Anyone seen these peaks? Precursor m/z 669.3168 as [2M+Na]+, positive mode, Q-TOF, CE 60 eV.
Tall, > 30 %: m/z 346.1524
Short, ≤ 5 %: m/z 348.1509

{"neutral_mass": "323.1634", "formula": "C19H21N3O2", "fragments": "346.1524 C19H21N3NaO2+"}
